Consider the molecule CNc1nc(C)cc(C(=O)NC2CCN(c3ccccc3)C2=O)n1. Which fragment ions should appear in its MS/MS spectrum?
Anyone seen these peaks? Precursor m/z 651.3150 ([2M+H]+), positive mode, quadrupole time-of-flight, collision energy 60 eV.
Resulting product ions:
Product m/z	RelativeIntensity	annotation
106.0648	195	C7H8N+
122.0701	142	C6H8N3+
160.0754	999	C10H10NO+
215.0936	163	C11H11N4O+
